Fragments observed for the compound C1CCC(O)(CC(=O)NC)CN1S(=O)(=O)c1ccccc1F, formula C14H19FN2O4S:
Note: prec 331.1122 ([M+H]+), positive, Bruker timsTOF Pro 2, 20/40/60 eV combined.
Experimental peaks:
Big peaks [above 30% of base peak]:
254.0655 313.1021
Mid-size peaks [5-30%]:
95.0306 96.0818 126.0923 158.9920 331.1130
CCS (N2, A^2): 166.9
